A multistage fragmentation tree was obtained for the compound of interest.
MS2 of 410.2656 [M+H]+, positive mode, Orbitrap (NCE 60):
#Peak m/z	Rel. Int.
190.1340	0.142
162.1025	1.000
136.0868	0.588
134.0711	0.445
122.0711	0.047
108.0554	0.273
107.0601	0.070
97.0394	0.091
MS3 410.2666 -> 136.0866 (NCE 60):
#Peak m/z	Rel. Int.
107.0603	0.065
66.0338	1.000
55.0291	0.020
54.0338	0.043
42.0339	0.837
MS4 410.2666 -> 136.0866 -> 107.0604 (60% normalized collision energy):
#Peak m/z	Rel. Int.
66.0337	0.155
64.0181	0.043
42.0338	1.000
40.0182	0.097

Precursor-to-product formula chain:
C22H32N7O+ -(C15H22N4O)-> C7H10N3+ -(CH3N)-> C6H7N2+
Write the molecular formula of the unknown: C22H31N7O
What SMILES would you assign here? Cc1cc(N2CCC(N(C)C(=O)C3CCCN(c4ncccn4)C3)CC2)nc(C)n1
